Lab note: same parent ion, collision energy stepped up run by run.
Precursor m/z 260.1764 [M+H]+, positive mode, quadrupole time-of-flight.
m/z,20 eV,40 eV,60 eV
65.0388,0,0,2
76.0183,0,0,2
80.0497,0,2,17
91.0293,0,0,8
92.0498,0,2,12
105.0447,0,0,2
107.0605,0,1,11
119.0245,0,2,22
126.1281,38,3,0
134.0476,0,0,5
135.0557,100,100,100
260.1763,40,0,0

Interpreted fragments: 135.0557 C7H7N2O+; 126.1281 C8H16N+; 119.0245 C6H3N2O+; 107.0605 C6H7N2+; 92.0498 C6H6N+; 80.0497 C5H6N+. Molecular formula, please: C15H21N3O. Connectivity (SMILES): Cc1ccc(NC(=O)N2CCC(C3CCC3)C2)cn1. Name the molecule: 3-cyclobutyl-N-(6-methylpyridin-3-yl)pyrrolidine-1-carboxamide.
